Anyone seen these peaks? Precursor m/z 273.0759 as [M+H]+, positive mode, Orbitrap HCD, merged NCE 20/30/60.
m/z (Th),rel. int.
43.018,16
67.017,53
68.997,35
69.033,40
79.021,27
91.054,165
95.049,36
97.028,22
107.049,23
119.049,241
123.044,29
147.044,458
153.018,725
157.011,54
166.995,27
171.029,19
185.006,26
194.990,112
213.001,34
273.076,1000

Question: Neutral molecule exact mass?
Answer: 272.0685
Question: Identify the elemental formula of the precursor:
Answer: C15H13O5+
Question: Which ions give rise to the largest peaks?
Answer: 153.018 C7H5O4+, 147.044 C9H7O2+, 119.049 C8H7O+, 95.049 C6H7O+, 91.054 C7H7+
Question: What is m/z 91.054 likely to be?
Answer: C7H7+
Question: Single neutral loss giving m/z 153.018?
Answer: C8H8O
Question: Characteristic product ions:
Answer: 147.044 = coumaroyl acylium; 91.054 = benzyl/tropylium
Question: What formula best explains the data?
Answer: C15H12O5
Question: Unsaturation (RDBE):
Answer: 10
Question: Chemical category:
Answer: Phenylpropanoids and polyketides / Linear 1,3-diarylpropanoids
Question: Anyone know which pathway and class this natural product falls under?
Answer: Shikimates and Phenylpropanoids; Flavonoids; Chalcones
Question: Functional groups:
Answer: ketone; phenol; benzene ring
Question: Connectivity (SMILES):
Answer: O=C(C=Cc1ccc(O)cc1)c1c(O)cc(O)cc1O
Question: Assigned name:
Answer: naringenin chalcone
Question: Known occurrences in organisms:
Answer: Streptomyces venezuelae, Salvia xalapensis and 11 more
